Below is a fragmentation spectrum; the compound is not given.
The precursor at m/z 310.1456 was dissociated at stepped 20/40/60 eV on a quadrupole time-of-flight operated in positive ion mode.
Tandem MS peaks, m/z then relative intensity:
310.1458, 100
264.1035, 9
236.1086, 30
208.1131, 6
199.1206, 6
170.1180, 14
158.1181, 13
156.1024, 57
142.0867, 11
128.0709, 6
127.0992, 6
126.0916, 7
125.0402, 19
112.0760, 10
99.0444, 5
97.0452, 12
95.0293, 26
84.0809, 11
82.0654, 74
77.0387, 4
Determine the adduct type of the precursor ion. [M+H]+
What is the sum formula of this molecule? C16H20FNO4
Can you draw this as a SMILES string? CCOC(=O)C1CCN(C(=O)COc2ccc(F)cc2)CC1
